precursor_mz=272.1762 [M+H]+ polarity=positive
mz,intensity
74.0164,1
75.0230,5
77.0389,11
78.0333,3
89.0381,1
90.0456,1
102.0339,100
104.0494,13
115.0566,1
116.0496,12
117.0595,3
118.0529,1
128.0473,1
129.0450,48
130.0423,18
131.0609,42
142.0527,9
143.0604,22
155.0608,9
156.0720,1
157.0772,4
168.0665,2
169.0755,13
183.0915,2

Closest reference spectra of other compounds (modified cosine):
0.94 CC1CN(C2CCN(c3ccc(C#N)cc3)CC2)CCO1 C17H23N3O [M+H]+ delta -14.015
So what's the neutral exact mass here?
271.1685
Formulas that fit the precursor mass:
C16H21N3O (+1.7 ppm), C14H26NO2P (-4.4 ppm), C11H21F4N3 (+6.5 ppm), C10H23F2N3O3 (-6.7 ppm); 8 CHNOPSFCl formulas within 10 ppm
Molecular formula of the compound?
C16H21N3O
Major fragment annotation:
143.0604 C9H7N2+; 131.0609 C8H7N2+; 129.0450 C8H5N2+; 104.0494 C7H6N+; 102.0339 C7H4N+
Characteristic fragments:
77.0389 = phenyl
Molecular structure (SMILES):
c1cc(N2CCC(NC3CC(O)C3)CC2)ccc1C#N
Which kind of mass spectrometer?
Bruker timsTOF Pro 2
Energy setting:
60 eV
Collision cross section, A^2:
173.0
